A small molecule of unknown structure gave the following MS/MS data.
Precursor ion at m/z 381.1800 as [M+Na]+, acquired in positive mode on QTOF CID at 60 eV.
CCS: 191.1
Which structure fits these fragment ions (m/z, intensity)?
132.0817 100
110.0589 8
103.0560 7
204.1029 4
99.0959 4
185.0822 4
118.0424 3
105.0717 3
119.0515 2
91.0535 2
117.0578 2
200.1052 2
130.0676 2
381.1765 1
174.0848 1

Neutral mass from [M+Na]+: 381.1800 - 22.9892 = 358.1908 Da.
Formula: C20H26N2O4, +4.2 ppm, RDBE 9 (one of 55 candidates at 10 ppm).
Taking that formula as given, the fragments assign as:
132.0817 C9H10N+, loss of C11H16NNaO4
103.0560 C8H7+, loss of C12H19N2NaO4
Each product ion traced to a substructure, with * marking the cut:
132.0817 *C1c2ccccc2CCN1*
103.0560 *CCc1ccccc1*
The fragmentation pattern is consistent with CC(=O)N1CCc2ccccc2C1CC(=O)N1CC(C(=O)O)CC1(C)C, formula C20H26N2O4.
